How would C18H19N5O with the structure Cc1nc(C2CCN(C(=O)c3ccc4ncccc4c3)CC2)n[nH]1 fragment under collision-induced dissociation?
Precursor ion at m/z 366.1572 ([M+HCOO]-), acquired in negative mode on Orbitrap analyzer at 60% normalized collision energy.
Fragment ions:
41.9980 (25) | 44.9977 (6) | 121.0638 (4) | 136.0872 (100)
148.0871 (18) | 163.0980 (3) | 171.0555 (14) | 320.1505 (10)
